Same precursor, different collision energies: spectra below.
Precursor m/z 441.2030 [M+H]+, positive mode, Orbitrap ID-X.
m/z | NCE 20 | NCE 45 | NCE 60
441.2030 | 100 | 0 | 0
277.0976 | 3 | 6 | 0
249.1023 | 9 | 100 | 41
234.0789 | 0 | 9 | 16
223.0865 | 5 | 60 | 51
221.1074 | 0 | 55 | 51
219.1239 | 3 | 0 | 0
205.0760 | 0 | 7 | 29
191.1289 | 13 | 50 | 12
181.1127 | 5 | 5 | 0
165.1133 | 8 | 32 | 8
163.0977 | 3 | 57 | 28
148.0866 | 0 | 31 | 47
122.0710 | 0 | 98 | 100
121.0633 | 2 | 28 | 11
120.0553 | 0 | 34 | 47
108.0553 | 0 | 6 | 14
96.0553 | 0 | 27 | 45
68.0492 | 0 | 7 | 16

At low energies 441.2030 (C25H25N6O2+) dominates the spectrum; 122.0710 (C6H8N3+) does so at high energies.
FRAGMENTS	249.1023 C16H13N2O+, 223.0865 C14H11N2O+, 221.1074 C15H13N2+, 205.0760 C14H9N2+, 191.1289 C10H15N4+, 165.1133 C8H13N4+, 163.0977 C8H11N4+, 148.0866 C8H10N3+
FORMULA	C25H24N6O2
SMILES	CC(Oc1ccc(-c2cnc3ccccc3n2)cc1)C(=O)N1CCN(c2ncccn2)CC1
NAME	1-[4-(PYRIMIDIN-2-YL)PIPERAZIN-1-YL]-2-[4-(QUINOXALIN-2-YL)PHENOXY]PROPAN-1-ONE
